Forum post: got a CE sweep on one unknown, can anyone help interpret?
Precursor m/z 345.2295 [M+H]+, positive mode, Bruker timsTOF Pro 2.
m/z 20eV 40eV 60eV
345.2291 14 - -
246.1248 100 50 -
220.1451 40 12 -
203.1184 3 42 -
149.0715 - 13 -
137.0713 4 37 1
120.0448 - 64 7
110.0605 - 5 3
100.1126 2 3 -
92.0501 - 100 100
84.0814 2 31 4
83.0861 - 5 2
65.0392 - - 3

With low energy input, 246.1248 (C13H16N3O2+) is the prominent product ion; with high energy input, 92.0501 (C6H6N+) is.
Fragments: 246.1248 C13H16N3O2+, 220.1451 C12H18N3O+, 203.1184 C12H15N2O+, 149.0715 C8H9N2O+, 137.0713 C7H9N2O+, 120.0448 C7H6NO+, 92.0501 C6H6N+, 84.0814 C5H10N+
Formula: C19H28N4O2
Name: 1-cyclohexyl-3-[1-(6-methylpyridine-2-carbonyl)piperidin-4-yl]urea
Smiles: Cc1cccc(C(=O)N2CCC(NC(=O)NC3CCCCC3)CC2)n1
